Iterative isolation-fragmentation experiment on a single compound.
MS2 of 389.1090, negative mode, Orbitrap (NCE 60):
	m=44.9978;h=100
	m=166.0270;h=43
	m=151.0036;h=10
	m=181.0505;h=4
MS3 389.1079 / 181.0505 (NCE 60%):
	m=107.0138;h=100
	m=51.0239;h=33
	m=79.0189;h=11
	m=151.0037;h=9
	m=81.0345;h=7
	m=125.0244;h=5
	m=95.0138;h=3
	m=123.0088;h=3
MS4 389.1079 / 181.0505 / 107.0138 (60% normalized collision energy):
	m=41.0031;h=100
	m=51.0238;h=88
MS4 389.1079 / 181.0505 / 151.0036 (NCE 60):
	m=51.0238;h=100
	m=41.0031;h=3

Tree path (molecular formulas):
C16H21O11-, minus C7H12O7 gives C9H9O4-, minus C3H6O2 gives C6H3O2-
C16H21O11-, minus C7H12O7 gives C9H9O4-, minus C2H6 gives C7H3O4-
{"adduct": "[M+HCOO]-", "formula": "C15H20O9", "smiles": "COC(=O)c1ccc(OC2OC(CO)C(O)C(O)C2O)c(OC)c1", "name": "Methyl vanillate glucoside"}
